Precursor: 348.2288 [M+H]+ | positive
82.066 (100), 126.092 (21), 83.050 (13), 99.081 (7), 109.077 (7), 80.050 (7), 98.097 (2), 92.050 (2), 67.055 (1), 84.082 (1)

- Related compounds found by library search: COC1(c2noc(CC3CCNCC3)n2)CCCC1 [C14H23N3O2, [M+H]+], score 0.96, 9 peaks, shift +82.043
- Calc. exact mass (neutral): 347.2209
- Possible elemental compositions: C12H29N9OS (-0.2 ppm), C19H29N3O3 (+1.8 ppm), C19H29F4N (-6.0 ppm), C17H28F3N3O (+8.9 ppm); 20 CHNOPSFCl formulas within 10 ppm
- Which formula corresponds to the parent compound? C19H29N3O3
- Can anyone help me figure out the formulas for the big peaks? 126.092 C7H12NO+, 109.077 C6H9N2+, 99.081 C6H11O+, 83.050 C5H7O+, 82.066 C5H8N+, 80.050 C5H6N+
- Please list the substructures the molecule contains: amide; methoxy; piperidine
- What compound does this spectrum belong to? 1-cyclobutanecarbonyl-4-{[3-(1-methoxycyclopentyl)-1,2,4-oxadiazol-5-yl]methyl}piperidine
- SMILES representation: O=C(C1CCC1)N1CCC(Cc2nc(C3(OC)CCCC3)no2)CC1
- MS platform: Bruker timsTOF Pro 2
- CE: 60 eV
- CCS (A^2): 177.3
